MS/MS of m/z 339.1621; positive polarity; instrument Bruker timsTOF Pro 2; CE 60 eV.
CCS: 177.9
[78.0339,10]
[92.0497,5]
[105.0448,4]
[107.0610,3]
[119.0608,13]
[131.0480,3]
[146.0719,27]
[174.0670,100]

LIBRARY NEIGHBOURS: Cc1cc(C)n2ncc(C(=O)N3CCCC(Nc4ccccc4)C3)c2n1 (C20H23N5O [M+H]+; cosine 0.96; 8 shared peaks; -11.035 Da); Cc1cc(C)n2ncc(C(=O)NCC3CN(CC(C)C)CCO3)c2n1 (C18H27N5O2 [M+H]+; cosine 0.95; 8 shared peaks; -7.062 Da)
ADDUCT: [M+H]+
FORMULA: C19H19FN4O
SMILES: Cc1cc(C)n2ncc(C(=O)N3CCCC3c3ccc(F)cc3)c2n1
